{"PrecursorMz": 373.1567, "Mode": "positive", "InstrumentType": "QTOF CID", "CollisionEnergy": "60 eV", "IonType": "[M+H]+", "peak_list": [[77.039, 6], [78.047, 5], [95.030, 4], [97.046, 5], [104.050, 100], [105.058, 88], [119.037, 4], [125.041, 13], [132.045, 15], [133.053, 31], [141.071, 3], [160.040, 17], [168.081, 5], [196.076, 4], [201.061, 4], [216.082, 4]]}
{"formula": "C20H21FN2O4", "smiles": "O=C(COc1ccccc1F)Nc1cccc(C(=O)N2CCC(O)CC2)c1"}
